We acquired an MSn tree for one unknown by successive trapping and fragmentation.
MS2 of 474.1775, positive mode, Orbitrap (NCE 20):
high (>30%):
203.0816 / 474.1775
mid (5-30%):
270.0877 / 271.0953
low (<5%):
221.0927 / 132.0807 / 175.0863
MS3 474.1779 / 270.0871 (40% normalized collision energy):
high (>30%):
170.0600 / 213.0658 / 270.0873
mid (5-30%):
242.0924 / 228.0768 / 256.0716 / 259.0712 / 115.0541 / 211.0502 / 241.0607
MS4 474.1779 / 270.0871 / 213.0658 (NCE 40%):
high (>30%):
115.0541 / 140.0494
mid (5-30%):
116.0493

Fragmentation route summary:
C25H24N5O5+, minus C11H12N2O2 gives C14H12N3O3+, minus C2H3NO gives C12H9N2O2+
ADDUCT: [M+H]+
FORMULA: C25H23N5O5
SMILES: Cc1cc(-c2cc(C(=O)NCc3cccc(C4(C)NC(=O)NC4=O)c3)c3c(C)noc3n2)c(C)o1
